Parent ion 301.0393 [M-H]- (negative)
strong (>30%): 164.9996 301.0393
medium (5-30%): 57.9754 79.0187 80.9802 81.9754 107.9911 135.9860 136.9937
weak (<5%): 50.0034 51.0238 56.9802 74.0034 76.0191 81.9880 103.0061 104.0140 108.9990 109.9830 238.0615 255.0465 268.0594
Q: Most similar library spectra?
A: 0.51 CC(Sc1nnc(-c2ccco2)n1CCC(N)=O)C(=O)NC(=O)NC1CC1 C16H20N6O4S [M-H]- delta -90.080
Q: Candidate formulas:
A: C9H14F3N2O2PS (0.0 ppm), C16H6F4N2 (-0.4 ppm), C12H12ClFN2O4 (-1.3 ppm), C13H10N4O3S (-2.6 ppm); 28 CHNOPSFCl formulas within 5 ppm
Q: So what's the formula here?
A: C13H10N4O3S
Q: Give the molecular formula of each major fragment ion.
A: 164.9996 C6H3N3OS-; 74.0034 C5N-
Q: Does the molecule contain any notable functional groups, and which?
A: nitro; thioether; benzene ring; furan
Q: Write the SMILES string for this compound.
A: O=[N+]([O-])c1ccc(CSc2n[nH]c(-c3ccco3)n2)cc1
Q: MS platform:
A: Orbitrap ID-X, MSn scans merged into one pseudo-MS2
Q: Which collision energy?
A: stepped or merged NCE 20/30/40/60
